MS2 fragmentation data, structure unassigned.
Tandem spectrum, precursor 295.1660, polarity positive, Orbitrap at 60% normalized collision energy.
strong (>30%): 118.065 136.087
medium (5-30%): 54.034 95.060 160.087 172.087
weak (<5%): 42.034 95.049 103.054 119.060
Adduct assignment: [M+H]+. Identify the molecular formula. C16H18N6. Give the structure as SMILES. Cc1cc(NCc2nnc(-c3ccccc3)n2C)nc(C)n1.
